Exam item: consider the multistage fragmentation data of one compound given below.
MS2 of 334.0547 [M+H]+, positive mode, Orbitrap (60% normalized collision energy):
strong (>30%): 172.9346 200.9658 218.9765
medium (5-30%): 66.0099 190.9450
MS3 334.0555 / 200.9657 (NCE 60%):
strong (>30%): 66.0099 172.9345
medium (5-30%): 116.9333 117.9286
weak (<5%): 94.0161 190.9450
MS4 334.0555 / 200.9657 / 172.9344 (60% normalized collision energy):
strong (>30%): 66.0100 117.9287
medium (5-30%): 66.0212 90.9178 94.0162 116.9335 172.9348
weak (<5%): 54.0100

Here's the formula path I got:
C15H17BrN3O+, minus C9H11N gives C6H6BrN2O+, minus C2H4 gives C4H2BrN2O+
formula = C15H16BrN3O
smiles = CCn1cc(Br)c(C(=O)Nc2ccc3c(c2)CCC3)n1
